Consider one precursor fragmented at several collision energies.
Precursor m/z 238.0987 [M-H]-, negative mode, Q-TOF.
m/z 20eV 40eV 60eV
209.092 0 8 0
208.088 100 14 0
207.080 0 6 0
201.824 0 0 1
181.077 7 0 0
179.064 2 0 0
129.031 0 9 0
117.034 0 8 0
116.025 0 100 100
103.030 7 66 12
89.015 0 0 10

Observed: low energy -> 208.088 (C13H10N3-) base peak; high energy -> 116.025 (C6H2N3-) base peak.
Formula	C14H13N3O
Name	6-[(2-hydroxy-1-phenylethyl)amino]pyridine-3-carbonitrile
Smiles	N#Cc1ccc(NC(CO)c2ccccc2)nc1
